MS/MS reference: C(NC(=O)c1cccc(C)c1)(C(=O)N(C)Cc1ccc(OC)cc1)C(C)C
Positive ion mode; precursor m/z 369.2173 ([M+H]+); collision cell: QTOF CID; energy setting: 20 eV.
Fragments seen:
**major, above 30% of base peak** 121.065 [C8H9O+]
**moderate, 5-30%** 152.108 [C9H14NO+], 190.123 [C12H16NO+], 218.118 [C13H16NO2+]
